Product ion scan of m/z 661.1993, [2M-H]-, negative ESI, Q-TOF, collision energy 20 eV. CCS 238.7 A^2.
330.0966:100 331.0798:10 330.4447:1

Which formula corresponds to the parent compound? C15H16F3NO4. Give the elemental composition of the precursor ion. C30H31F6N2O8-. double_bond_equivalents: 7.
